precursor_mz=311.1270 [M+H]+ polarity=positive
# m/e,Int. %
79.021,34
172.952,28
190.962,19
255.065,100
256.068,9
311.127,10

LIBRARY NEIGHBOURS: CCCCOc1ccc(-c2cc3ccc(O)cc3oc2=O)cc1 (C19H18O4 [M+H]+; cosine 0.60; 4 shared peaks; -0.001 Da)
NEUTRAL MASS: 310.1205
FORMULA: C19H18O4
INSTRUMENT: Orbitrap ID-X
COLLISION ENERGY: NCE 30%
